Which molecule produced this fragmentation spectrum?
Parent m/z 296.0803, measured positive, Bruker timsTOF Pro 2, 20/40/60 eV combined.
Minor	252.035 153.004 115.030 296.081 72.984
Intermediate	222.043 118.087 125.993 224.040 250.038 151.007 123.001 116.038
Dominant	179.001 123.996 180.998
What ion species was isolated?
[M+H]+
Neutral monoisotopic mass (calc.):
295.0724
Proposed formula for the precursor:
C13H15ClN3O3+
For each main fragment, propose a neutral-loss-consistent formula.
222.043 C10H9ClN3O+, 179.001 C8H4ClN2O+, 118.087 C5H12NO2+
Determine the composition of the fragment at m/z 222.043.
C10H9ClN3O+
Which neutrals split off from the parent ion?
C3H6O2 (C3H6O2 (methyl acetate or propionic acid)) to 222.043
Candidate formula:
C13H14ClN3O3
Unsaturation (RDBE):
8
Which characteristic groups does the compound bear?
ester; amide; benzene ring; pyrazole; aryl chloride
Structure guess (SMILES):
C(=O)(CN(C)C(=O)c1n[nH]c2ccc(Cl)cc12)OCC
